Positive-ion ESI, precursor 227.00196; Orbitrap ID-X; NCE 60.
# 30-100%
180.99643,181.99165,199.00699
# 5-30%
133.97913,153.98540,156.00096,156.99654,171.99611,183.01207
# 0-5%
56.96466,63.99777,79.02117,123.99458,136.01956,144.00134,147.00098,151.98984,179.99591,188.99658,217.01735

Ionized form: [M+H]+
What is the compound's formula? C9H4ClFN2O2
Structural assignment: O=C(O)c1ncc2cc(Cl)c(F)cc2n1
